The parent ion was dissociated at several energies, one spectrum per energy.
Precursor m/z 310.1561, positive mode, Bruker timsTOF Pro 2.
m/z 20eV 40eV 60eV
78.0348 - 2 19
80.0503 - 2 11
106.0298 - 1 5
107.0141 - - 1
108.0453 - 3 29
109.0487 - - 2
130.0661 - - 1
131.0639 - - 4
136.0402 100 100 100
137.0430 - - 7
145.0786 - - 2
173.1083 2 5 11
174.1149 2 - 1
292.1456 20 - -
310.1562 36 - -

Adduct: [M+H]+
Formula: C18H19N3O2
Name: 3-(4-cyclopropyl-1,2,3,4-tetrahydroquinoxaline-1-carbonyl)-1-methyl-1,2-dihydropyridin-2-one
Smiles: Cn1cccc(C(=O)N2CCN(C3CC3)c3ccccc32)c1=O
